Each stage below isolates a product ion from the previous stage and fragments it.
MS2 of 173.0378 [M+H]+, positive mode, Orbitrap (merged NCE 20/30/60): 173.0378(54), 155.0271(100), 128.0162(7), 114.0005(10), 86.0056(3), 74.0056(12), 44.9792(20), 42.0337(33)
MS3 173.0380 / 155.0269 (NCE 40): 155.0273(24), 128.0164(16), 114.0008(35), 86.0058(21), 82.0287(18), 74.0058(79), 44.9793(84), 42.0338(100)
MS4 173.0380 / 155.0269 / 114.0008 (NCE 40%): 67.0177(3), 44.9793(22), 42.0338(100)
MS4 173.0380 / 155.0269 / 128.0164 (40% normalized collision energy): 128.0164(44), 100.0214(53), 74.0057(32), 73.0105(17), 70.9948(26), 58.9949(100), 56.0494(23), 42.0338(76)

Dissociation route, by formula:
C6H9N2O2S+, minus H2O gives C6H7N2OS+, minus C2H3N gives C4H4NOS+
C6H9N2O2S+, minus H2O gives C6H7N2OS+, minus CHN gives C5H6NOS+
Formula: C6H8N2O2S
Smiles: CNc1snc(C)c1C(=O)O
